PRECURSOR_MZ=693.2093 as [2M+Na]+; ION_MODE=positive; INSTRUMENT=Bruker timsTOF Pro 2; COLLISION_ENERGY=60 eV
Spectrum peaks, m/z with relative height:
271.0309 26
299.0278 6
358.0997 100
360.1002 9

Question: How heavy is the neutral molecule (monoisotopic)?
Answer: 335.1104
Question: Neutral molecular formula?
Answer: C16H18FN3O2S
Question: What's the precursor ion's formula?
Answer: C32H36F2N6NaO4S2+
